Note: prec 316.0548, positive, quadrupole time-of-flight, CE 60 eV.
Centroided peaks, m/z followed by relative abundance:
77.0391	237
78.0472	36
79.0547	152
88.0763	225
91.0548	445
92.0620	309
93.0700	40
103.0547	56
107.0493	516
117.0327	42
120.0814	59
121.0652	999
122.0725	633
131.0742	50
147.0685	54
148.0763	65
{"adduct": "[M+H]+", "formula": "C13H18BrNO3", "smiles": "CCC(=O)N(C)C(CO)c1cc(OC)ccc1Br", "name": "N-[1-(2-bromo-5-methoxyphenyl)-2-hydroxyethyl]-N-methylpropanamide"}
